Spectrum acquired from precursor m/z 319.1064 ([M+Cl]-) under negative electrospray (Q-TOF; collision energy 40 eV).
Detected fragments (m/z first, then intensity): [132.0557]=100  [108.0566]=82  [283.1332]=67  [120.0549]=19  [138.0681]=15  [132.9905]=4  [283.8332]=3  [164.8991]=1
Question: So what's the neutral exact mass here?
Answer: 284.1386
Question: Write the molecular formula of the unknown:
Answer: C14H16N6O
Question: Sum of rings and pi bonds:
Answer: 10
Question: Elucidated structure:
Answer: C1(CNc2ccc(C)c(C#N)n2)CCOC1c1ncn[nH]1
